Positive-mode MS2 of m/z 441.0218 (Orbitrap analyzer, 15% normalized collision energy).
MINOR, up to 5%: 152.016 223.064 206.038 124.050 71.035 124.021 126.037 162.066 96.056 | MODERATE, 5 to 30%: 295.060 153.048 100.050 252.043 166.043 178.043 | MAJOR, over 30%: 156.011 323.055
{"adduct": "[M+H]+", "precursor_ion": "C13H13N8O4S3+", "formula": "C13H12N8O4S3", "rdbe": "12", "groups": "carboxylic acid; amide; lactam; thioether", "smiles": "O=C(Cn1cnnn1)NC1C(=O)N2C(C(=O)O)=C(CSc3nncs3)CSC12", "name": "Ceftezole"}
